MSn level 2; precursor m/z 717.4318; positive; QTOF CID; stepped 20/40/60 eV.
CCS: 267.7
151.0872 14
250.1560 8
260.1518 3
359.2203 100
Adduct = [2M+H]+
Formula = C18H26N6O2
Smiles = COC1CC(c2nnc3n2CCC3)N(C(=O)c2cc(C(C)C)n(C)n2)C1
